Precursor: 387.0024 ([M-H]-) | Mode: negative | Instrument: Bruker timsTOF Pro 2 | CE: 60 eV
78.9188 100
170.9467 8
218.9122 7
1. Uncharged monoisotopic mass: 388.0092
2. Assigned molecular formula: C14H17BrN2O4S
3. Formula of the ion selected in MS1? C14H16BrN2O4S-
4. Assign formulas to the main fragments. 218.9122 C6H4BrO2S-; 170.9467 C6H4BrO-; 78.9188 Br-
5. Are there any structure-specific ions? 78.9188 = bromide
6. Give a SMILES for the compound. O=C(O)c1ccc(S(=O)(=O)N2CCN(C3CC3)CC2)c(Br)c1
7. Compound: 3-bromo-4-[(4-cyclopropylpiperazin-1-yl)sulfonyl]benzoic acid
